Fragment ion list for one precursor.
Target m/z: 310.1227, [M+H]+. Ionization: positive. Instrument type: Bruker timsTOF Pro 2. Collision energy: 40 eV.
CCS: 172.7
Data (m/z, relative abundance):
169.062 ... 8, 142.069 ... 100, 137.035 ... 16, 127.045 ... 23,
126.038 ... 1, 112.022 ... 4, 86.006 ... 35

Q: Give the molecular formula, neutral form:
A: C14H19N3O3S
Q: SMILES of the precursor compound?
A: COC(=O)C1=C(C)NC(=O)NC1c1cnc(C(C)(C)C)s1
Q: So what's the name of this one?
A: methyl 4-(2-tert-butyl-1,3-thiazol-5-yl)-6-methyl-2-oxo-1,2,3,4-tetrahydropyrimidine-5-carboxylate
